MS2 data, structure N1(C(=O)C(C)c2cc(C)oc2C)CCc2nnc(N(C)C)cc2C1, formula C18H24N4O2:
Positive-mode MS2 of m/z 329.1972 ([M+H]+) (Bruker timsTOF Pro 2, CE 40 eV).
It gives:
+++ [above 30% of base peak]: m/z 177.114 / 205.109 / 123.081 / 179.129
++ [5-30%]: m/z 329.197 / 162.094 / 151.110 / 285.171 / 271.156 / 257.141 / 134.072
CCS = 175.8
